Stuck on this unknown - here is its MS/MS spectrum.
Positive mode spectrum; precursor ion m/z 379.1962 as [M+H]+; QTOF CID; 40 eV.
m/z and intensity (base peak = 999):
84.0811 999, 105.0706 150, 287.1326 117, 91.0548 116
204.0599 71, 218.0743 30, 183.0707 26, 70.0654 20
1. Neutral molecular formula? C22H26N4S
2. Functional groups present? tertiary amine, thioether, benzene ring, pyrrolidine
3. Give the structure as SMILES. c1ccc(CCSc2nnc(CN3CCCC3)n2Cc2ccccc2)cc1
